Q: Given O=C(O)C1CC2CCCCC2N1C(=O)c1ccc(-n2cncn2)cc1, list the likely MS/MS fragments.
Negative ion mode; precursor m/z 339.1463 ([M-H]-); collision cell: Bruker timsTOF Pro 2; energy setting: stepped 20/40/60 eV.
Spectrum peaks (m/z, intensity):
mzs = [68.025, 117.046, 143.049, 144.057, 145.041, 150.093, 211.062, 213.078, 238.135, 265.146, 266.131, 267.162, 293.142, 295.157, 339.147]
intensities = [10, 5, 5, 100, 5, 5, 4, 4, 4, 2, 16, 2, 7, 38, 69]
Ion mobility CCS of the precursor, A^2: 186.0
